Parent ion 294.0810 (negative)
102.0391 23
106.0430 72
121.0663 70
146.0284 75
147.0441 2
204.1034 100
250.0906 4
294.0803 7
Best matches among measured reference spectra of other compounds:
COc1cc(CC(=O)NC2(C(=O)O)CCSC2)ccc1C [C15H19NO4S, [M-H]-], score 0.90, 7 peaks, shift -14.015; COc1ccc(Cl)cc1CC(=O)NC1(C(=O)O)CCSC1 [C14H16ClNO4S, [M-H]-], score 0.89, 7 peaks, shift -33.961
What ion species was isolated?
[M-H]-
Mass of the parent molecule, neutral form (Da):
295.0878
Possible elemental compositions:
C14H17NO4S (+1.5 ppm), C15H13N5S (-3.0 ppm), C7H12ClF2N9 (+3.6 ppm), C15H18FNS2 (+6.1 ppm), C14H14FNO5 (+9.1 ppm); 38 CHNOPSFCl formulas within 10 ppm
Elemental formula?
C14H17NO4S
Main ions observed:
204.1034 C12H14NO2-; 146.0284 C5H8NO2S-; 106.0430 C7H6O-
In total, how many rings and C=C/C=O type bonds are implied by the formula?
7
Best-matching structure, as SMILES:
COc1cccc(CC(=O)NC2(C(=O)O)CCSC2)c1
Instrument:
Bruker timsTOF Pro 2
CE:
stepped 20/40/60 eV
Collision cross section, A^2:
168.7
